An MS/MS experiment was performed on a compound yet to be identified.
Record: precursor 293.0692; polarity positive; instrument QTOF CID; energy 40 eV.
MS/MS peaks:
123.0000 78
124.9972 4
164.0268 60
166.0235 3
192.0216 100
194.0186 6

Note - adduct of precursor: [M+H]+. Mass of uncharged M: 292.0615. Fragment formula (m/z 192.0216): C10H7ClNO+. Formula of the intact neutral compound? C14H13ClN2O3. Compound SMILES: Cn1c(C(=O)NC2(C(=O)O)CC2)c(Cl)c2ccccc21. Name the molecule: 1-(3-chloro-1-methyl-1H-indole-2-amido)cyclopropane-1-carboxylic acid.
